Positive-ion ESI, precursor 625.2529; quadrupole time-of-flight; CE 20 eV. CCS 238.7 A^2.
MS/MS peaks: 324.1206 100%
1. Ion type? [2M+Na]+
2. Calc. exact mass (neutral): 301.1314
3. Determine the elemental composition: C17H19NO4
